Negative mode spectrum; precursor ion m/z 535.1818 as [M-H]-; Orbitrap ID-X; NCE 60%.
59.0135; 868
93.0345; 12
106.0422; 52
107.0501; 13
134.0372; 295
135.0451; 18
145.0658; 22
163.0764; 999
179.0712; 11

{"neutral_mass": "536.1894", "formula": "C26H32O12", "diagnostic_ions": "59.0135 = acetate or sugar cross-ring ion", "groups": "ester; phenol; alcohol; glycoside; benzene ring", "smiles": "CC(=O)OC(C)C(O)(Cc1ccc(O)cc1)C(=O)OCc1ccc(OC2OC(CO)C(O)C(O)C2O)cc1"}
